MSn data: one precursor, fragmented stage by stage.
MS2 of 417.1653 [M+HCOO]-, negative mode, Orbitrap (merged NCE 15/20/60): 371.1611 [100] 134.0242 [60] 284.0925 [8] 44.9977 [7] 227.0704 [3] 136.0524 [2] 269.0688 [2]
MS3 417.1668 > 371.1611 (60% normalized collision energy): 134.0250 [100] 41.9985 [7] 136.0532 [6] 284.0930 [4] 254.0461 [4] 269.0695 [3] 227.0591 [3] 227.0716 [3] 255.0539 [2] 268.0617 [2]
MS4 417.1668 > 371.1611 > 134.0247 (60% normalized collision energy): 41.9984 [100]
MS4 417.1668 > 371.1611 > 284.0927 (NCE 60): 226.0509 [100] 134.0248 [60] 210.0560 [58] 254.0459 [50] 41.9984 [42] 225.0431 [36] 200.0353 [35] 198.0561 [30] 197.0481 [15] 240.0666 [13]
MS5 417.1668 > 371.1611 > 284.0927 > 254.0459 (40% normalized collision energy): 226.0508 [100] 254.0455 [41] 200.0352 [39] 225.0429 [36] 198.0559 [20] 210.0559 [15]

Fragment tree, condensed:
C21H25N2O7- -(CH2O2)-> C20H23N2O5- -(C13H19NO3)-> C7H4NO2-
C21H25N2O7- -(CH2O2)-> C20H23N2O5- -(C4H9NO)-> C16H14NO4- -(C2H6)-> C14H8NO4-
1. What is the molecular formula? C20H24N2O5
2. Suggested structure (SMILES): COc1cc(C(=O)Nc2cccc(OCC(=O)N(C)C)c2)cc(OC)c1C
